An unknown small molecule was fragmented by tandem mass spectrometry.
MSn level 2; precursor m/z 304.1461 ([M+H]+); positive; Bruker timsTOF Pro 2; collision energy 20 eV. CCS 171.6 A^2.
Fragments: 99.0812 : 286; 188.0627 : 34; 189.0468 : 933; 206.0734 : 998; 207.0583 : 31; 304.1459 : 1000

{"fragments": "206.0734 C10H9FN3O+, 189.0468 C10H6FN2O+, 188.0627 C10H7FN3+, 99.0812 C6H11O+", "formula": "C16H18FN3O2", "smiles": "CC1(NC(=O)c2ccn(-c3ccc(F)cc3)n2)CCCOC1"}
